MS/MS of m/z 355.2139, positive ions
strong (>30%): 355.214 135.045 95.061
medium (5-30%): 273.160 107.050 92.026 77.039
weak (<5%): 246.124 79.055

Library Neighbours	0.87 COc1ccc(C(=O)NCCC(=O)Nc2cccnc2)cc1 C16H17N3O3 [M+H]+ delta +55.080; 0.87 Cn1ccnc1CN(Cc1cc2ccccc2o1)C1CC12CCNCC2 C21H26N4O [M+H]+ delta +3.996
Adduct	[M+H]+
Formula	C20H26N4O2
Precursor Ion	C20H27N4O2+
Groups	amide; methoxy; secondary amine; benzene ring; piperidine; imidazole
Smiles	COc1ccc(C(=O)N(Cc2nccn2C)C2CC23CCNCC3)cc1
Instrument	Bruker timsTOF Pro 2
Collision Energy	20/40/60 eV combined
Ccs	186.5
